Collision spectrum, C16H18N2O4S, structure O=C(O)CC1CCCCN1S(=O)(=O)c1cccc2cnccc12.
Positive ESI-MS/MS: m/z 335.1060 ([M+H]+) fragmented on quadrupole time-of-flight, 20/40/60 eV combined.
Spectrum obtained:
<82.0657, 4>
<84.0815, 4>
<96.0813, 2>
<102.0469, 5>
<103.0522, 3>
<117.0579, 4>
<118.0656, 5>
<124.0761, 12>
<128.0499, 7>
<129.0576, 72>
<142.0867, 27>
<145.0528, 5>
<146.0606, 36>
<194.0276, 6>
<275.0854, 3>
<335.1068, 100>
CCS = 173.3
